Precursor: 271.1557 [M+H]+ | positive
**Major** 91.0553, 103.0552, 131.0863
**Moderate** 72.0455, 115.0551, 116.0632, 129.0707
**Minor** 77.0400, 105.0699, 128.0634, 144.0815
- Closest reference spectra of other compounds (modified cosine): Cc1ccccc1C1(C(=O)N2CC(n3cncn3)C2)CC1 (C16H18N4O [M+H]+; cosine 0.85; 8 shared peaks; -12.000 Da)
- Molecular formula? C15H18N4O
- Major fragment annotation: 131.0863 C10H11+, 129.0707 C10H9+, 116.0632 C9H8+, 103.0552 C8H7+, 91.0553 C7H7+
- Identify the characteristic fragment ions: 77.0400 = phenyl
- Functional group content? amide, benzene ring
- Structure, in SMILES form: O=C(CCn1ccnn1)NCC1(c2ccccc2)CC1
- Which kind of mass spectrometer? Bruker timsTOF Pro 2
- Energy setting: 40 eV
- Collision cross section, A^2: 160.9
